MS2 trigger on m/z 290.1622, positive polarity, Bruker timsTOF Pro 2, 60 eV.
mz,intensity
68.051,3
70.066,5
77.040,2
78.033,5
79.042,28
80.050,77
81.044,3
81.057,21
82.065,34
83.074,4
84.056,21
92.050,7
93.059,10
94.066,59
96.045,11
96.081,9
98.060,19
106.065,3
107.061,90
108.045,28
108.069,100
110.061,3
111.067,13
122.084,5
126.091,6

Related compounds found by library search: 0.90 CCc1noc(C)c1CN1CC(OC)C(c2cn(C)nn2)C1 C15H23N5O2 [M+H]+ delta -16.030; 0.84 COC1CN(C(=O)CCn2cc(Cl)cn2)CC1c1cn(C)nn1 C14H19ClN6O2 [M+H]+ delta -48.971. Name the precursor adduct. [M+H]+. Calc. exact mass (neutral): 289.1539. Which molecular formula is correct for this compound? C14H19N5O2. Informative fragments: 70.066 = pyrrolinium (proline/pyrrolidine immonium). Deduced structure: COC1CN(C(=O)c2[nH]ccc2C)CC1c1cn(C)nn1.
